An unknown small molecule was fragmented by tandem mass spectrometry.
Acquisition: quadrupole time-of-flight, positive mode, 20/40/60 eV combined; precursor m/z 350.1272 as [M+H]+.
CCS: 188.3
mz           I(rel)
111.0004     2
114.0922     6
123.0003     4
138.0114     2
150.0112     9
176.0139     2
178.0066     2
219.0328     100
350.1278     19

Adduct [M+H]+ -> M = 350.1272 - 1.0073 = 349.1199 Da
Taking C17H20ClN3O3 from the 83 candidates at 10 ppm (+1.7 ppm error, RDBE 9).
Diagnostic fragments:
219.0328 C11H8ClN2O+, loss of C6H13NO2
114.0922 C6H12NO+, loss of C11H9ClN2O2
Q: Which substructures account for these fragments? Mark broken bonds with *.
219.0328 *C(=O)c1cn(-c2ccc(Cl)cc2)nc1C
Structure: Cc1nn(-c2ccc(Cl)cc2)cc1C(=O)N1CC(CO)CC1CO (C17H20ClN3O3).
